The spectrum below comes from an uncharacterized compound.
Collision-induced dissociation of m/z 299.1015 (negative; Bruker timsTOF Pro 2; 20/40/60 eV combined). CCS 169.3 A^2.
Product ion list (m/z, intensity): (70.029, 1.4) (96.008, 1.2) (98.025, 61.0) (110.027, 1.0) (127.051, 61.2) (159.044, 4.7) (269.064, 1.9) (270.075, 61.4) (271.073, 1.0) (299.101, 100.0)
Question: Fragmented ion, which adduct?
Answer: [M-H]-
Question: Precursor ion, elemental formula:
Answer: C14H14F3N2O2-
Question: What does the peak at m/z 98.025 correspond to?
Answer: C4H4NO2-
Question: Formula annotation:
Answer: C14H15F3N2O2
Question: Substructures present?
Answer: amide, lactam, benzene ring, trifluoromethyl
Question: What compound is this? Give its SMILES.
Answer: Cc1cc(C(F)(F)F)ccc1CNC(=O)C1CNC(=O)C1
